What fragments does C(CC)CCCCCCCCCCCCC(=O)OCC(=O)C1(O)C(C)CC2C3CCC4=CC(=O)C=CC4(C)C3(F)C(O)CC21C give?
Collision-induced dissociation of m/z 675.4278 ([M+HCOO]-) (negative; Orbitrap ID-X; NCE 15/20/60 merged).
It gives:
mz,intensity,formula
255.2322,100,C16H31O2-
283.1192,4,
292.1095,3,
307.1327,3,
325.1434,2,C20H21O4-
353.1742,3,C22H25O4-
361.1806,11,
629.4204,17,C38H58FO6-
675.4259,3,
